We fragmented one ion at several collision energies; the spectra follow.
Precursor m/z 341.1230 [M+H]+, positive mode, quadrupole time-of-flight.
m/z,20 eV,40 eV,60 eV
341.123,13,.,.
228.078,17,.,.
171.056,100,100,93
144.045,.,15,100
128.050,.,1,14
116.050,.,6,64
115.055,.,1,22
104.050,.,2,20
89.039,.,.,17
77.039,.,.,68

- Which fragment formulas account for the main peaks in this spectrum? 228.078 C12H10N3O2+, 128.050 C9H6N+, 116.050 C5H7FNO+, 77.039 C6H5+
- Neutral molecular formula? C15H15F3N4O2
- 2D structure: CN(CC(F)(F)F)C(=O)CNC(=O)c1c[nH]nc1-c1ccccc1
